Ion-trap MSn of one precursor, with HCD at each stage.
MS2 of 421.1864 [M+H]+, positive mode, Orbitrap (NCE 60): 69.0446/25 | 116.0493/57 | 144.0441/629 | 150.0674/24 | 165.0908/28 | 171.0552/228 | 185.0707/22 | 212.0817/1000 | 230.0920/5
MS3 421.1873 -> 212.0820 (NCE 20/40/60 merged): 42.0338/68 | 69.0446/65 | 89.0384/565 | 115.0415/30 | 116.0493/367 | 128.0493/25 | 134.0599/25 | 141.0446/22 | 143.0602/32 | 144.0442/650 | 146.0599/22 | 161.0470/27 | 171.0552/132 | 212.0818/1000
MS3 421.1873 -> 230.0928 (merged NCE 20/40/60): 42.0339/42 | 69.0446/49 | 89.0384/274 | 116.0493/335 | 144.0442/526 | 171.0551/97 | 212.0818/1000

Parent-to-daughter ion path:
C23H25N4O4+ -(C11H15NO3)-> C12H10N3O+
formula: C23H24N4O4
smiles: Cc1nnc(-c2cc3ccccc3n2CC(=O)NCCc2ccc(OC)c(OC)c2)o1
